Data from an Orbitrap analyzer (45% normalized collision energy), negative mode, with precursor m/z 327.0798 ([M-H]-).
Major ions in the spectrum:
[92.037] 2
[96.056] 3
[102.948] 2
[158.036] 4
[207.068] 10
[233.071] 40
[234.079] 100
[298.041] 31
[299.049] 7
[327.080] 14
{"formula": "C17H16N2O3S", "precursor_ion": "C17H15N2O3S-", "groups": "sulfonamide, benzene ring, pyridine", "smiles": "CCOc1ccc2cc(S(=O)(=O)Nc3ccncc3)ccc2c1"}
